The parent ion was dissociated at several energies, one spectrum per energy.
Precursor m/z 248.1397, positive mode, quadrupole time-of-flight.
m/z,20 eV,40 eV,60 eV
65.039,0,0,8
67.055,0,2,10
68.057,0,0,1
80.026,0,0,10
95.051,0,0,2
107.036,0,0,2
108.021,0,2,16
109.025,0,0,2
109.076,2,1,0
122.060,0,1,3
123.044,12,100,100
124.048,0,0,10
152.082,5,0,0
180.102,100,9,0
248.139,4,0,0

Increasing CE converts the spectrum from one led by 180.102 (C10H14NO2+) to one led by 123.044 (C7H7O2+).
Question: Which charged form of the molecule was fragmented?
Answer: [M+H]+
Question: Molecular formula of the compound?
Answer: C13H17N3O2
Question: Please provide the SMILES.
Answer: CCc1ccc(C(=O)NC(C)Cn2cccn2)o1
